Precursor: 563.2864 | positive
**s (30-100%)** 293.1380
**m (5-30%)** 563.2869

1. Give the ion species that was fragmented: [2M+Na]+
2. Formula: C15H18N4O
3. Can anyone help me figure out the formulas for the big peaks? 293.1380 C15H18N4NaO+
4. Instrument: Bruker timsTOF Pro 2
5. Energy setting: 20 eV
6. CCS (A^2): 246.8
